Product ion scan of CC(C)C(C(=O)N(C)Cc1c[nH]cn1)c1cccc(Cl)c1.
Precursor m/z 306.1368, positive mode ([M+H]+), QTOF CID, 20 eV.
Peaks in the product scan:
strong (>30%): 226.100 [C12H17ClNO+]
medium (5-30%): 81.045 [C4H5N2+] 112.087 [C5H10N3+] 167.063 [C10H12Cl+] 306.138 [C16H21ClN3O+]
weak (<5%): 125.016 [C7H6Cl+]
